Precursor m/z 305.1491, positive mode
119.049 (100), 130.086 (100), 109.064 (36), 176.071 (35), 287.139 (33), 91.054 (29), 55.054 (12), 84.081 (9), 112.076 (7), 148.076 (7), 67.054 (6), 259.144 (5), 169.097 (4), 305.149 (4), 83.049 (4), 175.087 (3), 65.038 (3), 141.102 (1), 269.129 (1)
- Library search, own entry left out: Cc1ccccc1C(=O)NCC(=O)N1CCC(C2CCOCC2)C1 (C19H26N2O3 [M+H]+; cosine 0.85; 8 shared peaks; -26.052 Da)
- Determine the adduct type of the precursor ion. [M+H]+
- Uncharged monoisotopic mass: 304.1423
- Give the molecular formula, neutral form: C16H20N2O4
- Formula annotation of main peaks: 130.086 C6H12NO2+, 119.049 C8H7O+, 109.064 C7H9O+
- Canonical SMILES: Cc1cccc(C(=O)NCC(=O)NCC2(C(=O)O)CCC2)c1
- Instrument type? Orbitrap ID-X
- Collision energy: stepped or merged NCE 15/20/60
